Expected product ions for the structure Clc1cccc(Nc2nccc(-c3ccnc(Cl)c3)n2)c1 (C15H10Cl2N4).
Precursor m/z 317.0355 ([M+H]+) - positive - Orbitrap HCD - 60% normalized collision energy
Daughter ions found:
# +++ 30-100%
281.058 [C15H10ClN4+]
# ++ 5-30%
127.018 [C6H6ClN+],138.010,139.005,245.082 [C15H9N4+],317.035 [C15H11Cl2N4+]
# + 0-5%
144.055,152.026,153.021,172.050,179.037,190.016 [C9H5ClN3+],208.027,220.087,246.090 [C15H10N4+],254.047,282.066 [C15H11ClN4+]
